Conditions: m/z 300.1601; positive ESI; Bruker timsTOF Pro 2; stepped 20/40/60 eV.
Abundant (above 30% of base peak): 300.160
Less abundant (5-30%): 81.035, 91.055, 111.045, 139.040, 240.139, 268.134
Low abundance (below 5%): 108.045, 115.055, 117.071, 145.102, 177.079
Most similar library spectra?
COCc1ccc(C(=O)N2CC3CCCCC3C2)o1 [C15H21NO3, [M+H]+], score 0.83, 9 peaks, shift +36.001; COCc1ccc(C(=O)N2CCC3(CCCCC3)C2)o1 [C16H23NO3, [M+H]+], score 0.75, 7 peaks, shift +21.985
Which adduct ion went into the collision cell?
[M+H]+
Elemental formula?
C18H21NO3
Determine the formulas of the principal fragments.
268.134 C17H18NO2+, 240.139 C16H18NO+, 139.040 C7H7O3+
Any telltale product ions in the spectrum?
91.055 = benzyl/tropylium
Give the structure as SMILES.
c1(CC2CCN(C(=O)c3ccc(COC)o3)C2)ccccc1
